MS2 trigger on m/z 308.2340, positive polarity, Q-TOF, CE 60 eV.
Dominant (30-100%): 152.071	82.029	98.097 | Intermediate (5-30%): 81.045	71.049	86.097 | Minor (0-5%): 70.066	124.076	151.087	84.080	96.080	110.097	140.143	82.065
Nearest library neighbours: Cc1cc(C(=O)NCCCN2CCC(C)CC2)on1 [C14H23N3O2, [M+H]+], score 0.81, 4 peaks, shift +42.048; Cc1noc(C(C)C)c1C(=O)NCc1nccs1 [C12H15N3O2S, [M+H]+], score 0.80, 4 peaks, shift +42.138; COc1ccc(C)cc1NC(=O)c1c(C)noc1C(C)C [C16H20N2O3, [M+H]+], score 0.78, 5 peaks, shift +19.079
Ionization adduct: [M+H]+
Monoisotopic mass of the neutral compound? 307.2260
What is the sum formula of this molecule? C17H29N3O2
Please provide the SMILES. CC(C)c1onc(C)c1C(=O)NCC(C)CN1CCCCC1
